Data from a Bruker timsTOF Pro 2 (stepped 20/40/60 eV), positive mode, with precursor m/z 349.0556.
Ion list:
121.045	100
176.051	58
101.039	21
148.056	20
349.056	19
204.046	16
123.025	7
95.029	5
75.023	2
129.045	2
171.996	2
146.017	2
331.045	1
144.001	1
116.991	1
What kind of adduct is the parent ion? [M+H]+
Neutral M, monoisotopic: 348.0477
Looking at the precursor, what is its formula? C17H12ClF2N2O2+
Main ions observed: 204.046 C11H7FNO2+; 148.056 C9H7FN+; 123.025 C7H4FO+; 95.029 C6H4F+
Write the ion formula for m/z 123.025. C7H4FO+
Assign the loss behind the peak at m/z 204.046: C6H5ClFN
Molecular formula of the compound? C17H11ClF2N2O2
Equivalents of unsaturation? 12
Predicted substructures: amide, benzene ring, aryl fluoride, aryl chloride
Molecular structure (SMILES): O=C(Cc1coc(-c2ccc(F)cc2)n1)Nc1cc(F)ccc1Cl
Best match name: N-(2-chloro-5-fluorophenyl)-2-[2-(4-fluorophenyl)-1,3-oxazol-4-yl]acetamide
